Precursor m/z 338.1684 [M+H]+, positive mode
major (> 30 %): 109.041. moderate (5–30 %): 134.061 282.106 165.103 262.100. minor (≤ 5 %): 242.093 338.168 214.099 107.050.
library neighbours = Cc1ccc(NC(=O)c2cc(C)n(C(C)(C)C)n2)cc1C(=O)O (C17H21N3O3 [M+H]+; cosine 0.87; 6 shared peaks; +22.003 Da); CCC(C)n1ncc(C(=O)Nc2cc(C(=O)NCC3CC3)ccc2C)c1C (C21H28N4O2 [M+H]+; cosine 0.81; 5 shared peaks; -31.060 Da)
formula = C17H21F2N3O2
rdbe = 8
name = 1-tert-butyl-N-[2-(difluoromethoxy)-6-methylphenyl]-5-methyl-1H-pyrazole-3-carboxamide
smiles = Cc1cccc(OC(F)F)c1NC(=O)c1cc(C)n(C(C)(C)C)n1
instrument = Bruker timsTOF Pro 2
collision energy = stepped 20/40/60 eV
ccs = 178.3
